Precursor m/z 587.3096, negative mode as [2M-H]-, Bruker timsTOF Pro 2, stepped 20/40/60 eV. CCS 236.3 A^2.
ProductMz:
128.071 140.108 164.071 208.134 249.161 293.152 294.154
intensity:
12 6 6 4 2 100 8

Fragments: 293.152 C15H21N2O4-, 208.134 C12H18NO2-, 164.071 C9H10NO2-, 140.108 C8H14NO-, 128.071 C6H10NO2-
Formula: C15H22N2O4
Rdbe: 6
Groups: carboxylic acid; amide; piperidine
Smiles: Cc1noc(C)c1CC(C)C(=O)N1CCCCC1C(=O)O
